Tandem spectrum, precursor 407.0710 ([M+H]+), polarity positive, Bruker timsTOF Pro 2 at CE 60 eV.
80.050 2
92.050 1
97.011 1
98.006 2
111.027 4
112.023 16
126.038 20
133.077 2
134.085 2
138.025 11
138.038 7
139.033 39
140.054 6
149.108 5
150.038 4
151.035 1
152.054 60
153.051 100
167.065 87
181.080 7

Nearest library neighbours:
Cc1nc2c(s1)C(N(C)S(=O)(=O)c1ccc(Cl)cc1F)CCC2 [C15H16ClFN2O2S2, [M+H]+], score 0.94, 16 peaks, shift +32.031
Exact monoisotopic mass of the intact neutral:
406.0633
Which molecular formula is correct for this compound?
C16H17F3N2O3S2
Structural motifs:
sulfonamide, benzene ring, thiazole, aryl fluoride
Best-matching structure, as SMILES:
Cc1nc2c(s1)C(N(C)S(=O)(=O)c1ccc(OC(F)F)c(F)c1)CCC2
